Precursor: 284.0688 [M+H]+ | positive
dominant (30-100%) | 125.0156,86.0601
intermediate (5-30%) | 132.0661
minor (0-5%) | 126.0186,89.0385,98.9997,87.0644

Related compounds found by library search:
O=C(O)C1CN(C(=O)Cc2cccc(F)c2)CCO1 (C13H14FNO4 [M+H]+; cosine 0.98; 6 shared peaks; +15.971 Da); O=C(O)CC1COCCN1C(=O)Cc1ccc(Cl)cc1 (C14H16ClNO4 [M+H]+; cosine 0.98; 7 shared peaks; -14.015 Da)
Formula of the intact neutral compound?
C13H14ClNO4
Key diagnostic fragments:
125.0156 = chlorobenzyl
What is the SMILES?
O=C(O)C1COCCN1C(=O)Cc1cccc(Cl)c1
MS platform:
Bruker timsTOF Pro 2
Collision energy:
40 eV
Collision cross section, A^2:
162.6
